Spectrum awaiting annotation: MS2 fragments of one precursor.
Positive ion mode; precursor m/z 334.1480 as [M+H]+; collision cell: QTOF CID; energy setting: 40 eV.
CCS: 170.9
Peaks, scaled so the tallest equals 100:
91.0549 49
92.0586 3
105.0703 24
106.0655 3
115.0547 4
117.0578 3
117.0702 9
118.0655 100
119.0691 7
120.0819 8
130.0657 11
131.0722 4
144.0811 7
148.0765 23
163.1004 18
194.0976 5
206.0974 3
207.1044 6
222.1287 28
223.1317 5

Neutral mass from [M+H]+: 334.1480 - 1.0073 = 333.1407 Da.
Taking C18H23NO3S from the 46 candidates at 10 ppm (+2.6 ppm error, RDBE 8).
Breaking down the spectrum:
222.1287 C16H16N+, loss of C2H8O3S
163.1004 C10H13NO+, loss of C8H11O2S
148.0765 C9H10NO+, loss of C9H14O2S
130.0657 C9H8N+, loss of C9H16O3S
118.0655 C8H8N+, loss of C10H16O3S
105.0703 C8H9+, loss of C10H15NO3S
91.0549 C7H7+, loss of C11H17NO3S; benzyl/tropylium
Assign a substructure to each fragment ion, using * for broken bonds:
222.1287 *Cc1ccccc1NCC(*)Cc1ccccc1
163.1004 *NCC(Cc1ccccc1)OC
130.0657 *NCC(*)Cc1ccccc1
118.0655 *CNc1ccccc1C*
It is 2-(methanesulfonylmethyl)-N-(2-methoxy-3-phenylpropyl)aniline, C18H23NO3S; SMILES string COC(CNc1ccccc1CS(C)(=O)=O)Cc1ccccc1.
